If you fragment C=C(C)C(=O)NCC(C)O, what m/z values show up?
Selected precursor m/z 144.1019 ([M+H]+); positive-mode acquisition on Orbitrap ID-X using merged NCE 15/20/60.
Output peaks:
41.039[0.39] = C3H5+,58.065[0.26] = C3H8N+,69.033[1.00] = C4H5O+,126.091[0.42] = C7H12NO+,144.102[0.10] = C7H14NO2+
